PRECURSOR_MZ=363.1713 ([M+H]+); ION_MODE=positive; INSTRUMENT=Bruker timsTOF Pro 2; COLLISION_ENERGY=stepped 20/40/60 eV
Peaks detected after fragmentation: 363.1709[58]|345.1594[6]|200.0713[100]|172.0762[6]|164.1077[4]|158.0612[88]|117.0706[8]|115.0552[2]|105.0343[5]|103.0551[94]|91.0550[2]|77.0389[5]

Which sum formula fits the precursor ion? C22H23N2O3+. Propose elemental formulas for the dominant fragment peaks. 200.0713 C12H10NO2+, 172.0762 C11H10NO+, 158.0612 C10H8NO+, 117.0706 C9H9+, 103.0551 C8H7+. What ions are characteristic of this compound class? 91.0550 = benzyl/tropylium, 77.0389 = phenyl. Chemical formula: C22H22N2O3. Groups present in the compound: amide; benzene ring; morpholine. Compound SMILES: c1cccc(C2CN(C(=O)CCc3ncc(-c4ccccc4)o3)CCO2)c1.
